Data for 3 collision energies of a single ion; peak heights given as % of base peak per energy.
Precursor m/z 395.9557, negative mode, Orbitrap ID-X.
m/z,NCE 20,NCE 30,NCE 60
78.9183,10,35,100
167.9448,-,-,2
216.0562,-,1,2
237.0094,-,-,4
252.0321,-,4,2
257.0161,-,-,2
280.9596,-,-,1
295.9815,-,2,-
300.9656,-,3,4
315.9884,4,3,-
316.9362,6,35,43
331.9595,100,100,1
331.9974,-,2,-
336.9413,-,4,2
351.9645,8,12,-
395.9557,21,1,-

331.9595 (C14H8BrClN3-) dominates at low energy and 78.9183 (Br-) at high energy.
1. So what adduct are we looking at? [M-H]-
2. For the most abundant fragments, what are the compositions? 351.9645 C14H9BrClFN3-, 331.9595 C14H8BrClN3-, 78.9183 Br-
3. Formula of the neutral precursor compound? C15H10BrClFN3O2
4. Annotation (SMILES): Cn1cnc2c(F)c(Nc3ccc(Br)cc3Cl)c(C(=O)O)cc21
